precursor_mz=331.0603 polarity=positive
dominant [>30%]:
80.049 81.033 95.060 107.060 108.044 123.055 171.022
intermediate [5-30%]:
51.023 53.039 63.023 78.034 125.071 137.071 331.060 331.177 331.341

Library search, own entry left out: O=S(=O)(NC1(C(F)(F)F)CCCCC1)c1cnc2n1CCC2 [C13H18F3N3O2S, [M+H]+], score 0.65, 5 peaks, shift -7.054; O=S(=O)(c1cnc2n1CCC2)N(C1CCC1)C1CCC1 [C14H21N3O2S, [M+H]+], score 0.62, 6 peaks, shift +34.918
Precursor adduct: [M]+
What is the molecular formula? C13H12F3N3O2S
Fragment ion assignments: 171.022 C6H7N2O2S+, 107.060 C6H7N2+
Annotation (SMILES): Nc1ccc(S(=O)(=O)Nc2cccc(C(F)(F)F)c2)cc1N
Instrument: Orbitrap ID-X, MSn scans merged into one pseudo-MS2
Energy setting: merged NCE 20/30/40/60
